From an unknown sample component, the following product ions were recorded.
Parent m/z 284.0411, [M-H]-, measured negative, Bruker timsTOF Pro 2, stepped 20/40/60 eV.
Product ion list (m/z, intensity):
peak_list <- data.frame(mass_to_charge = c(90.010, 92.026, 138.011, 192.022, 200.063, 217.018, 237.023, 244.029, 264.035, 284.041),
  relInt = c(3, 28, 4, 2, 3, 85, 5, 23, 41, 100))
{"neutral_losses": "FH (hydrogen fluoride) to 264.035", "formula": "C12H10ClF2N3O", "smiles": "c1c(NC(=O)c2ccc(C)c(Cl)c2)cnn1C(F)F", "name": "3-chloro-N-[1-(difluoromethyl)-1H-pyrazol-4-yl]-4-methylbenzamide"}
